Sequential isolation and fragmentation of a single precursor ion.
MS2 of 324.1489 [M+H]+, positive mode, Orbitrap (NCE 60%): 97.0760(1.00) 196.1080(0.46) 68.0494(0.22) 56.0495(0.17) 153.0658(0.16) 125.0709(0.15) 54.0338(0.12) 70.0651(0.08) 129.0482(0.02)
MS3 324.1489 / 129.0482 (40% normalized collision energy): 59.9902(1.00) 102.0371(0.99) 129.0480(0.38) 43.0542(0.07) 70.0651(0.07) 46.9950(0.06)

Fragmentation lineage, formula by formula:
C14H22N5O2S+, minus C9H13N3O2 gives C5H9N2S+
Q: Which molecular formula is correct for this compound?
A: C14H21N5O2S
Q: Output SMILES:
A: CCN1C(=O)C2CN(Cc3nc(C(C)C)ns3)CCN2C1=O
